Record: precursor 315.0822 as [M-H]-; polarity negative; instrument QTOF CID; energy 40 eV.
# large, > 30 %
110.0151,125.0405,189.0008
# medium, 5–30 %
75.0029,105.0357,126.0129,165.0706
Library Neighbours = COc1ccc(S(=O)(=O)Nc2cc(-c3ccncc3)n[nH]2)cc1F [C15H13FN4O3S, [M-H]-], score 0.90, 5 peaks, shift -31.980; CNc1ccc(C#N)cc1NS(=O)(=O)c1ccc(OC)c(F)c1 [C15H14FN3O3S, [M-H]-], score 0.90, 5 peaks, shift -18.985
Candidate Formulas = C13H17FN2O4S (+0.5 ppm), C8H18ClFN6O2S (+3.2 ppm), C9H10F6N6 (+7.5 ppm); 66 CHNOPSFCl formulas within 10 ppm
Formula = C13H17FN2O4S
Groups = lactam, methoxy, sulfonamide, benzene ring, aryl fluoride
Smiles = COc1ccc(S(=O)(=O)NC2C(=O)NCC2(C)C)cc1F
